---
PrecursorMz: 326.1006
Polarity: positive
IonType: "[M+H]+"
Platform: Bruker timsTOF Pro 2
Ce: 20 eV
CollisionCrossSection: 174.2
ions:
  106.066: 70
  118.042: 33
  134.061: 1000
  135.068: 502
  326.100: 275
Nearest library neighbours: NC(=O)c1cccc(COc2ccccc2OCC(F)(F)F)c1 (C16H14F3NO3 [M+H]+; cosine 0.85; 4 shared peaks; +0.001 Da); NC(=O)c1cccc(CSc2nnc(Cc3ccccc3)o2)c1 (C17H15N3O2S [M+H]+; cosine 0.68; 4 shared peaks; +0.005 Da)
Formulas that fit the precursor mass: C8H17Cl2N9O (0.0 ppm), C19H16FNOS (-1.0 ppm), C16H14F3NO3 (+2.3 ppm), C14H16F5NS (+3.0 ppm), C7H19F3N5O2PS (-4.9 ppm); 64 CHNOPSFCl formulas within 10 ppm
From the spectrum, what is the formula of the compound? C16H14F3NO3
Rings/DBs: 9
Best-matching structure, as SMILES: C(Oc1ccccc1OCc1ccc(C(N)=O)cc1)C(F)(F)F
